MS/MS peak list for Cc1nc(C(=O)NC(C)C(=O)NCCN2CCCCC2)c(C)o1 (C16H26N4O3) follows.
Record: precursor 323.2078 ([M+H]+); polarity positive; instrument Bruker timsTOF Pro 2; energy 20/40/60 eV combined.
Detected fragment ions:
strong (>30%): 124.040 167.082 323.208
medium (5-30%): 82.029 112.112 238.119
weak (<5%): 129.139 305.197
